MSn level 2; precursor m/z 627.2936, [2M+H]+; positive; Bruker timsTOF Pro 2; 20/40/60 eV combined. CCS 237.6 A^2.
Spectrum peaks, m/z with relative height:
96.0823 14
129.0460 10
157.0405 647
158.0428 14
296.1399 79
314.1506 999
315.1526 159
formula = C17H19N3O3
smiles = O=C(O)CCC1CCCN(C(=O)c2ccc3nccnc3c2)C1
